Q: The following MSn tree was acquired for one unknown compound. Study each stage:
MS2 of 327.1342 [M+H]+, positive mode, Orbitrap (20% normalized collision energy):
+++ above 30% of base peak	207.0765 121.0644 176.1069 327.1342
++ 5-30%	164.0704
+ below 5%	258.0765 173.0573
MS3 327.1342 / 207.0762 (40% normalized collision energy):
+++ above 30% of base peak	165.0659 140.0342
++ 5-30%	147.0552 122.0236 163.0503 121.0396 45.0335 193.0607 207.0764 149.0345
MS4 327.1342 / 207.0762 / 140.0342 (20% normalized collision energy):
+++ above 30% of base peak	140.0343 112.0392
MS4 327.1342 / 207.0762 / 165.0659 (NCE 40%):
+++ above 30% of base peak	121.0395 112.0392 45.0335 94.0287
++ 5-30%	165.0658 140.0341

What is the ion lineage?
C18H19N2O4+, minus C8H8O gives C10H11N2O3+, minus C2H2O gives C8H9N2O2+
formula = C18H18N2O4
smiles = COc1ccccc1CN(C(=O)c1cncc(C(=O)O)c1)C1CC1
